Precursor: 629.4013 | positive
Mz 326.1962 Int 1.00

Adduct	[2M+Na]+
Formula	C16H25N5O
Instrument	Bruker timsTOF Pro 2
Collision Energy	40 eV
Ccs	239.4
